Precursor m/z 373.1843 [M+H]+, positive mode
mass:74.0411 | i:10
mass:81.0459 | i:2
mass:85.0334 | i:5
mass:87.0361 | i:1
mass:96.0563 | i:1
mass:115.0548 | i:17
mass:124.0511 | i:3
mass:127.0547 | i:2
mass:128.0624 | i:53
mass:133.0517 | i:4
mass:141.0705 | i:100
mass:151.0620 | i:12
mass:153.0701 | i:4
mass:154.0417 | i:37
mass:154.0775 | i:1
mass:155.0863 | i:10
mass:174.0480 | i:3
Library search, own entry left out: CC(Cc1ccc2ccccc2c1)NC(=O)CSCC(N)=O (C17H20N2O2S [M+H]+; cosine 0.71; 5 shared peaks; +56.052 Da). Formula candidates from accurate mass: C14H30ClFN4O2S (+2.2 ppm), C20H22F2N4O (+2.3 ppm), C10H20F4N10O (+3.4 ppm), C16H29N4O2PS (+5.7 ppm), C15H22F6N4 (+5.8 ppm); 74 CHNOPSFCl formulas within 10 ppm. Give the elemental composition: C20H22F2N4O. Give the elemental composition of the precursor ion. C20H23F2N4O+. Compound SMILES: Cn1ncc(NC(=O)NCC(C)(C)c2ccc3ccccc3c2)c1C(F)F. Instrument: Bruker timsTOF Pro 2. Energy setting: 60 eV. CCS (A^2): 183.5.
